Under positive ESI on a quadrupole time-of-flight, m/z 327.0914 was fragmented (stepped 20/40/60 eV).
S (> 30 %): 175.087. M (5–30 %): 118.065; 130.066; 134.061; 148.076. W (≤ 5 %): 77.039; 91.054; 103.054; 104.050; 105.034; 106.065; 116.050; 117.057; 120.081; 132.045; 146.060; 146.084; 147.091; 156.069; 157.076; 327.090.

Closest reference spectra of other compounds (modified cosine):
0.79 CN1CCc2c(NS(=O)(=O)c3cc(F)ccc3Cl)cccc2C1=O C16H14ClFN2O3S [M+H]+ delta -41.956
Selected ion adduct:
[M+H]+
Formulas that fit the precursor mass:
C16H14N4O2S (+1.2 ppm), C8H13ClF2N8O2 (+7.1 ppm), C13H18N4O2S2 (-9.2 ppm), C16H19FO2S2 (+9.4 ppm), C12H17ClF6O (-9.5 ppm); 82 CHNOPSFCl formulas within 10 ppm
What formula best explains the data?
C16H14N4O2S
Q: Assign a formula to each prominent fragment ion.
175.087 C10H11N2O+, 148.076 C9H10NO+, 134.061 C8H8NO+, 130.066 C9H8N+, 118.065 C8H8N+
Which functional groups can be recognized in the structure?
lactam, aniline nitrogen, benzene ring, thiophene
Best-matching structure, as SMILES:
O=C1NCCN(Cc2nc(-c3cccs3)no2)c2ccccc21
Library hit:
1-{[3-(thiophen-2-yl)-1,2,4-oxadiazol-5-yl]methyl}-2,3,4,5-tetrahydro-1H-1,4-benzodiazepin-5-one
